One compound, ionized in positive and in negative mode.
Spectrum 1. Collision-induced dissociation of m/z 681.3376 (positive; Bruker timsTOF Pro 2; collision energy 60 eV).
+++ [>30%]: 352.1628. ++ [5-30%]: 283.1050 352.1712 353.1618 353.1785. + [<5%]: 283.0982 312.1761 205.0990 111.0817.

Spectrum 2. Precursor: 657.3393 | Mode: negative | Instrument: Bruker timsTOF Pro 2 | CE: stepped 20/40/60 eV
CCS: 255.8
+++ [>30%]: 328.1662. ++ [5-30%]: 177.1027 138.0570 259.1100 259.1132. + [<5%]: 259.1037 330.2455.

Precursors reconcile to 329.1742 from 681.3376 as [2M+Na]+; 329.1733 from 657.3393 as [2M-H]-.
Provide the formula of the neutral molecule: C18H23N3O3. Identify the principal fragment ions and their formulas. from the [2M+Na]+ precursor, 352.1628 C18H23N3NaO3+; 283.1050 C14H16N2NaO3+. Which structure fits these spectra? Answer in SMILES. C1(N2CC(C(=O)Nc3ccc(C)c(NC(C)=O)c3C)CC2=O)CC1.
